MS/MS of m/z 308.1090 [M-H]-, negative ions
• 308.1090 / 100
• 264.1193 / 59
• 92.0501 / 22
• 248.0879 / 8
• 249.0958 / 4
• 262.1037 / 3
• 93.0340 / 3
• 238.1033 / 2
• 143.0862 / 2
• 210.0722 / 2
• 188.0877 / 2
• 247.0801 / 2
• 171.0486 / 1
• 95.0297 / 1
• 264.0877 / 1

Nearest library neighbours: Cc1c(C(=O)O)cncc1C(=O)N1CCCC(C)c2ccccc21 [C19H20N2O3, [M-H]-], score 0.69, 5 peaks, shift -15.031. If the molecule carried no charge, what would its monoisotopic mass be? 309.1165. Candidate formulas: C9H14F3N7O2 (+0.5 ppm), C19H16FNO2 (-0.7 ppm), C10H19N3O8 (-3.0 ppm), C16H17F2NO3 (-4.4 ppm), C8H18F3N3O6 (+4.9 ppm); 19 CHNOPSFCl formulas within 5 ppm. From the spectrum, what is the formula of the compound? C19H16FNO2. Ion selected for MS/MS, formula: C19H15FNO2-. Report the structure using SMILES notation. c1cc(F)ccc1-c1cc(O)c(CC)c(=O)n1-c1ccccc1. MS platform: Orbitrap ID-X. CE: stepped or merged NCE 20/45/60.
